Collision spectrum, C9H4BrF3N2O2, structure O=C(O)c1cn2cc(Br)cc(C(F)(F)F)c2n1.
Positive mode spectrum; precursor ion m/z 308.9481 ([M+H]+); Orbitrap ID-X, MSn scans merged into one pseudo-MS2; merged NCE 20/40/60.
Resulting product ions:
mass/charge = 308.9483 235.9317 157.0134 184.0244 280.9533 88.0182 130.0025 164.0181 262.9425 212.9460 106.0088 80.0056 137.0072 205.9413 68.9946 253.9421 158.9241 112.0119 230.9586
I(rel) = 100 81 72 21 18 12 9 6 4 4 4 4 4 3 3 2 2 2 2
